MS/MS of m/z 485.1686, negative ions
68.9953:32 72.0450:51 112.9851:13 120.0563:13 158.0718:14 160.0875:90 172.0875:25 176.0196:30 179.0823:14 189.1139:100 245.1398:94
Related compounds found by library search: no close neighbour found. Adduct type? [M+Cl]-. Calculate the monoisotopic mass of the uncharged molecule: 450.1991. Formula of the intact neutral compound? C21H25F3N6O2. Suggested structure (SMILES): CCC(=O)N1CCC(Nc2ncnc3c2CN(c2cnc(OC)c(C(F)(F)F)c2)CC3)C1. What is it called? Leniolisib. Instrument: Orbitrap ID-X. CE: NCE 60.
